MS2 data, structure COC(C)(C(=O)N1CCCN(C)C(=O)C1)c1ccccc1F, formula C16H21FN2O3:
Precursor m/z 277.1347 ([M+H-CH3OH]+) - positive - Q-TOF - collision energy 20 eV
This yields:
121.0455 (999, C8H6F+), 277.1357 (412, C15H18FN2O2+), 149.0404 (389, C9H6FO+), 220.1143 (99, C13H15FNO+), 249.1407 (73, C14H18FN2O+), 206.0982 (51, C12H13FNO+), 101.0393 (26)
CCS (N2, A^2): 157.3
